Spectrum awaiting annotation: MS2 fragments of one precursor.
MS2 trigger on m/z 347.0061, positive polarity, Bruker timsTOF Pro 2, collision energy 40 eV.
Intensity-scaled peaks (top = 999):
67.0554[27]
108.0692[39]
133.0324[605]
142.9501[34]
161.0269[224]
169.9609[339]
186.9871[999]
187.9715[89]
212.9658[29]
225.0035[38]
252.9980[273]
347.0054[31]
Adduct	[M+H]+
Formula	C12H15BrN2O3S
Smiles	Cc1nc(NC(=O)CC2CCS(=O)(=O)C2)ccc1Br
Name	N-(5-bromo-6-methylpyridin-2-yl)-2-(1,1-dioxo-1lambda6-thiolan-3-yl)acetamide
